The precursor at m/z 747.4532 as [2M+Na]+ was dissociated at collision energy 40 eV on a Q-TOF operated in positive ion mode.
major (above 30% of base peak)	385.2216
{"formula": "C19H30N4O3", "precursor_ion": "C38H60N8NaO6+"}
